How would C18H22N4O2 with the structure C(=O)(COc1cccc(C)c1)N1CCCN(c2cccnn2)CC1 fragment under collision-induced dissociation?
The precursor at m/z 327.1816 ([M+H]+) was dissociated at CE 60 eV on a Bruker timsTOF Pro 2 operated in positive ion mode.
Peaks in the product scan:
strong (>30%): 91.055 108.056 122.072 134.072 136.087
medium (5-30%): 96.056 120.056 121.064
Collision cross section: 168.0
